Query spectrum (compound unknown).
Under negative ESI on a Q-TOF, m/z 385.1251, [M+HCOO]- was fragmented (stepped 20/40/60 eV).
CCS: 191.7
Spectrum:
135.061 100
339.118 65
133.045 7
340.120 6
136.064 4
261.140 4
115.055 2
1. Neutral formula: C16H21FN2O3S
2. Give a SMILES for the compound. CS(=O)(=O)N1CCCC(NC(=O)CC=Cc2cccc(F)c2)C1
3. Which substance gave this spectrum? 4-(3-fluorophenyl)-N-(1-methanesulfonylpiperidin-3-yl)but-3-enamide
